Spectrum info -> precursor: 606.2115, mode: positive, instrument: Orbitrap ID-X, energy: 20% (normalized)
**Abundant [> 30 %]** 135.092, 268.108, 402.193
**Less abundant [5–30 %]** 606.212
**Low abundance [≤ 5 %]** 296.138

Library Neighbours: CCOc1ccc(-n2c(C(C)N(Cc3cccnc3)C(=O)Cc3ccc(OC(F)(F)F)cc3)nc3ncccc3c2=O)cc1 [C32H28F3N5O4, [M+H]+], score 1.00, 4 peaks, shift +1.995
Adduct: [M+H]+
Neutral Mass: 605.2050
Candidate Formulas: C17H39F3N7O7PS2 (0.0 ppm), C19H37FN7O10PS (-0.3 ppm), C32H27F4N5O3 (-1.3 ppm); 341 CHNOPSFCl formulas within 5 ppm
Formula: C32H27F4N5O3
Fragments: 402.193 C23H24N5O2+, 268.108 C15H14N3O2+, 135.092 C8H11N2+
Smiles: CCOc1ccc(-n2c(C(C)N(Cc3cccnc3)C(=O)Cc3ccc(F)c(C(F)(F)F)c3)nc3ncccc3c2=O)cc1
